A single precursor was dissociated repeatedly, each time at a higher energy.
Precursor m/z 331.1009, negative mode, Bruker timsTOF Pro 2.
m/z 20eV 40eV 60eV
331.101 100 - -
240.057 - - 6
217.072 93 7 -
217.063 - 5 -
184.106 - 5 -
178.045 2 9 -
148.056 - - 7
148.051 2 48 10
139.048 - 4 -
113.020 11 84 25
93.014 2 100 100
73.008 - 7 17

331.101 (C16H13F2N4O2-) rules the low-energy spectrum, and 93.014 (C6H2F-) rules the high-energy one.
{"adduct": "[M-H]-", "fragments": "217.072 C10H9N4O2-, 148.051 C7H6N3O-, 113.020 C6H3F2-, 93.014 C6H2F-, 73.008 C6H-", "formula": "C16H14F2N4O2", "smiles": "N1(c2ccc(NC(=O)c3cc(F)ccc3F)cn2)CCNC(=O)C1"}
